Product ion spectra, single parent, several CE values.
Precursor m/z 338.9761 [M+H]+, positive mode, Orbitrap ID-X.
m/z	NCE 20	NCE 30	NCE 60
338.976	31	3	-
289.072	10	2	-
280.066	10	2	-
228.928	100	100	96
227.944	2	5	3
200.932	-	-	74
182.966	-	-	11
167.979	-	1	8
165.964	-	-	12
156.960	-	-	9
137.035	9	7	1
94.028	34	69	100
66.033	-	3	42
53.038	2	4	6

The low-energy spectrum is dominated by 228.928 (C9H3Cl2OS+), the high-energy spectrum by 94.028 (C5H4NO+).
FRAGMENTS: 228.928 C9H3Cl2OS+; 200.932 C8H3Cl2S+; 165.964 C8H3ClS+; 94.028 C5H4NO+; 66.033 C4H4N+
FORMULA: C14H8Cl2N2O2S
SMILES: c1(Cl)cccc2sc(C(=O)NN=Cc3ccoc3)c(Cl)c12
